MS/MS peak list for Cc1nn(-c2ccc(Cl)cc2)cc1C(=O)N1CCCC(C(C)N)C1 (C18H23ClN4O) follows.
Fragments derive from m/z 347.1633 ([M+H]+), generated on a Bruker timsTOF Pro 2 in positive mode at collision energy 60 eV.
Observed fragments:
<peaks>
#1 111.0004 = 15 <C6H4Cl+>
#2 123.0005 = 19
#3 128.0612 = 13
#4 138.0116 = 16
#5 150.0117 = 53
#6 155.0615 = 8
#7 156.0689 = 11 <C10H8N2+>
#8 176.0150 = 15
#9 178.0066 = 9
#10 184.0642 = 8
#11 191.0381 = 11 <C10H8ClN2+>
#12 219.0331 = 100 <C11H8ClN2O+>
</peaks>
Collision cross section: 190.8
